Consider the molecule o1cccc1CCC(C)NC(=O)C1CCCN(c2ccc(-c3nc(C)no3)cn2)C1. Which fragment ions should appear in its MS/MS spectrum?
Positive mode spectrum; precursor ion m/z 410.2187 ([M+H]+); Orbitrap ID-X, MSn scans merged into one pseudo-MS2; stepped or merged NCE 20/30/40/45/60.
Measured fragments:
243.124	100	C13H15N4O+
410.219	67	C22H28N5O3+
271.119	36	C14H15N4O2+
215.082	23
215.093	21	C11H11N4O+
189.077	14	C9H9N4O+
83.024	13	C3H3N2O+
81.033	13	C5H5O+
